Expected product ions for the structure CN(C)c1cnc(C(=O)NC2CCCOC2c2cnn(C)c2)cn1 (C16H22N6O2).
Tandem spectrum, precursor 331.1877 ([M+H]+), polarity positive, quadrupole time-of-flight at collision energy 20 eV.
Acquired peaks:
# Major, > 30 %
165.103
# Moderate, 5–30 %
150.067 167.093
# Minor, ≤ 5 %
95.061 249.135 331.189
CCS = 184.2
